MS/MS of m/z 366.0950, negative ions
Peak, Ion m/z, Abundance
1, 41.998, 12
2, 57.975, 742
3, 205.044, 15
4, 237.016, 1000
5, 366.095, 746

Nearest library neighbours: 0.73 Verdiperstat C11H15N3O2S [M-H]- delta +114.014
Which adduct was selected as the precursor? [M-H]-
Neutral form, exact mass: 367.1024
Which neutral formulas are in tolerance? C16H21N3O3S2 (-0.4 ppm), C15H23ClFNO4S (+0.7 ppm), C8H18Cl2F3N9 (+2.3 ppm), C9H24ClFN5O3PS (+3.5 ppm); 59 CHNOPSFCl formulas within 5 ppm
Deduce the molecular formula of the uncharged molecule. C16H21N3O3S2
Assigned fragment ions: 237.016 C10H9N2OS2-
Deduced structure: O=C(CCCSc1nc2sc3c(c2c(=O)[nH]1)CCCC3)NCCO
MS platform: Orbitrap ID-X
Energy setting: merged NCE 20/45/60
